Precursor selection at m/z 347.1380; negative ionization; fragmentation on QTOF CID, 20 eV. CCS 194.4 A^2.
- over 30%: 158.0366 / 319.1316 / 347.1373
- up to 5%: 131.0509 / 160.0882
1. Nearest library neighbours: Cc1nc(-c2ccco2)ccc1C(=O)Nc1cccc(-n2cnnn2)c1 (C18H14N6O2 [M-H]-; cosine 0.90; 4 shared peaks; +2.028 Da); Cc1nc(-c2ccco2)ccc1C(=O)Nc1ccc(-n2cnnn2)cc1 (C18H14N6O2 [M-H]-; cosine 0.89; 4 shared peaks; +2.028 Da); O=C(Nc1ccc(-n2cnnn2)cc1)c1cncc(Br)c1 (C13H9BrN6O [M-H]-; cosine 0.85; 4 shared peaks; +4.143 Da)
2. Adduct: [M-H]-
3. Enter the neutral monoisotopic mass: 348.1447
4. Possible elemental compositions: C17H16N8O (+1.6 ppm), C13H22ClFN6O2 (-6.9 ppm), C16H23F3N2OS (-8.7 ppm); 67 CHNOPSFCl formulas within 10 ppm
5. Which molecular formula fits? C17H16N8O
6. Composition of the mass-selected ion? C17H15N8O-
7. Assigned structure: Cc1cc(C(=O)Nc2cccc(-n3cnnn3)c2)c2c(C)nn(C)c2n1
